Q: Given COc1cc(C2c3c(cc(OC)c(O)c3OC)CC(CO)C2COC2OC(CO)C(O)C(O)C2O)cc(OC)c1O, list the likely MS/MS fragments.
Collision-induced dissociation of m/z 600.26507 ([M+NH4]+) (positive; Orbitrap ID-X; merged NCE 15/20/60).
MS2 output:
249.11241   100%, 267.12294   46%, 159.08050   14%, 153.01837   11%, 187.07555   10%, 299.07648   8%, 251.12811   8%, 131.08557   6%, 204.07825   6%, 189.09111   5%, 129.06993   4%, 161.09618   3%, 231.10200   3%, 157.06477   3%, 171.08069   2%
